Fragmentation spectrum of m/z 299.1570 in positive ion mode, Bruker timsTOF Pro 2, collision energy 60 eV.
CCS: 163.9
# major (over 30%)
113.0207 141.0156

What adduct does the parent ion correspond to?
[M+H]+
Enter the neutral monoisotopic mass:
298.1493
Elemental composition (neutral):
C15H20F2N2O2
Resolved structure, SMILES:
NCCCOC1CCN(C(=O)c2ccc(F)cc2F)CC1
